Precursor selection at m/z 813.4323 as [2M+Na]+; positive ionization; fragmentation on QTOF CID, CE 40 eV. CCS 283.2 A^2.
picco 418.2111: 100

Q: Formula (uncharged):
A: C23H29N3O3
Q: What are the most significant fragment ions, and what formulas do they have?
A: 418.2111 C23H29N3NaO3+
